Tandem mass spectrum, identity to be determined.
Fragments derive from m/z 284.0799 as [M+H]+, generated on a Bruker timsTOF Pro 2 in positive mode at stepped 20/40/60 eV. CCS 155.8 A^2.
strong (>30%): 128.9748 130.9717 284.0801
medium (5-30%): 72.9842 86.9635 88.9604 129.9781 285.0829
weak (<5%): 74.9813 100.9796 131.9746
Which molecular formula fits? C12H14ClN3O3
Connectivity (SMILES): O=C1NC2CN(C(=O)c3ccoc3Cl)CCC2N1C
